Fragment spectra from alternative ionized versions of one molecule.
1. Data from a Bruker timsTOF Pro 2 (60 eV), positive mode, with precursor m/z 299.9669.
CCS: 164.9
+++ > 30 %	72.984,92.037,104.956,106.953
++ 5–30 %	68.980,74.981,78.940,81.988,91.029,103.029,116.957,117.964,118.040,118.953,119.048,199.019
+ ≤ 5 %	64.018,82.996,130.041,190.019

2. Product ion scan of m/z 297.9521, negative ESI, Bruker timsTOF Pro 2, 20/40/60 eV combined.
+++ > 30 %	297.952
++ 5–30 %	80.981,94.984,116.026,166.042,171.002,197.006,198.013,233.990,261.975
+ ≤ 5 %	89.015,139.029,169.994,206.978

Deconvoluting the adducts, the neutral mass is 298.9596 from 299.9669 as [M+H]+; 298.9594 from 297.9521 as [M-H]-.
Write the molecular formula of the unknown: C10H6ClN3O2S2. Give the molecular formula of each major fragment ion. from the [M-H]- precursor, 261.975 C10H4N3O2S2-, 116.026 C6H2N3-, 80.981 C4HS-. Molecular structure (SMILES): N#Cc1ccnc(NS(=O)(=O)c2ccc(Cl)s2)c1. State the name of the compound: 5-chloro-N-(4-cyanopyridin-2-yl)thiophene-2-sulfonamide.
